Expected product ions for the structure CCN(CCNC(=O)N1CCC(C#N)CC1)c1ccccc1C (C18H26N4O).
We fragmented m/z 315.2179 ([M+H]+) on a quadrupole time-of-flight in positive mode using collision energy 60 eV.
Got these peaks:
65.039	7
67.055	38
77.039	13
82.066	4
91.055	4
92.050	8
93.058	6
94.066	66
95.060	12
109.077	21
110.061	11
118.066	6
120.045	3
120.081	22
132.081	4
134.097	5
136.087	18
137.071	100
180.114	92
CCS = 176.1
